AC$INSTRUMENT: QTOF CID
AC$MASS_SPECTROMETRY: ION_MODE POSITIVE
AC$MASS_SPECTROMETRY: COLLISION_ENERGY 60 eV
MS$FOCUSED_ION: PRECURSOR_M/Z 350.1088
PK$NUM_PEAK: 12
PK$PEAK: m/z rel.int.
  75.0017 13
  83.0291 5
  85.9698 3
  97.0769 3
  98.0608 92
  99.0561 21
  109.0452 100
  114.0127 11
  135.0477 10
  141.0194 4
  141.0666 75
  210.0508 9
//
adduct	[M+H]+
neutral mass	349.1009
precursor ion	C15H17FN5O2S+
fragments	210.0508 C9H9FN3S+; 141.0666 C6H9N2O2+; 109.0452 C7H6F+; 99.0561 C4H7N2O+; 98.0608 C5H8NO+; 97.0769 C5H9N2+
diagnostic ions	109.0452 = fluorobenzyl
formula	C15H16FN5O2S
rdbe	10
groups	lactam; urea; benzene ring; aryl fluoride
smiles	CN1CC(NC(=O)Nc2nnc(Cc3cccc(F)c3)s2)CC1=O
